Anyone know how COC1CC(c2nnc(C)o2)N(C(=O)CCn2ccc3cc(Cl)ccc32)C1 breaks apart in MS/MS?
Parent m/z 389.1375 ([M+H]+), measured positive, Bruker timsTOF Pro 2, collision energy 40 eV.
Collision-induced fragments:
#1 (68.0507 : 7)
#2 (85.0400 : 4)
#3 (100.0763 : 63)
#4 (164.0270 : 100)
#5 (190.0421 : 12)
#6 (206.0371 : 9)
#7 (305.1057 : 4)
